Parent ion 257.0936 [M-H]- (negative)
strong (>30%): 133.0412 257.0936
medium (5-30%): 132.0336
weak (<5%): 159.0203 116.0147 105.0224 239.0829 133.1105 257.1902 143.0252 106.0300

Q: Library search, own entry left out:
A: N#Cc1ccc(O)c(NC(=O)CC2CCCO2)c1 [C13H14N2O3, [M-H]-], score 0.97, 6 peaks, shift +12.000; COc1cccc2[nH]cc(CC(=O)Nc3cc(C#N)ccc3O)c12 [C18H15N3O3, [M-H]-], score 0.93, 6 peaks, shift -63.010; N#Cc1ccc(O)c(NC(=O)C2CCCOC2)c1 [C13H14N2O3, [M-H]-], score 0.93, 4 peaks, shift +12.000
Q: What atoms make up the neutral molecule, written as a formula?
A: C14H14N2O3
Q: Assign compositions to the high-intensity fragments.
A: 159.0203 C8H3N2O2-, 133.0412 C7H5N2O-, 132.0336 C7H4N2O-
Q: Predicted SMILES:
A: O=C(Nc1cc(C#N)ccc1O)C1CC2CCC1O2
Q: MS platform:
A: Bruker timsTOF Pro 2
Q: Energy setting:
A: 20/40/60 eV combined
Q: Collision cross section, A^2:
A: 161.4
